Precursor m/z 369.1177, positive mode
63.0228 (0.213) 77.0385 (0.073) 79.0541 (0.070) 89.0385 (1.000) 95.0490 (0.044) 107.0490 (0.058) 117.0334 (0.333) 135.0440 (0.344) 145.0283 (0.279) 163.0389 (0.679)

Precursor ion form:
[M+H]+
Exact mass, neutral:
368.1107
Which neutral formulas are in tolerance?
C17H20O9 (-0.8 ppm), C13H17ClN8O3 (-2.1 ppm), C21H18ClFN2O (+3.4 ppm), C14H12F4N8 (-4.6 ppm); 62 CHNOPSFCl formulas within 5 ppm
Which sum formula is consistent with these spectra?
C17H20O9
What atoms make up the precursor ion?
C17H21O9+
What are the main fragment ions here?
163.0389 C9H7O3+; 135.0440 C8H7O2+; 89.0385 C7H5+
What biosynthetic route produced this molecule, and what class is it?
Shikimates and Phenylpropanoids / Phenylpropanoids (C6-C3) / Cinnamic acids and derivatives
Annotation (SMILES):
COC(=O)C1(O)CC(O)C(O)C(OC(=O)C=Cc2ccc(O)c(O)c2)C1
Organisms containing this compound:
Sinoadina racemosa, Chimarrhis turbinata, Centaurea bracteata, Viburnum dilatatum and 14 more
MS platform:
Orbitrap ID-X, MSn scans merged into one pseudo-MS2
Collision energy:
stepped or merged NCE 15/20/40/60
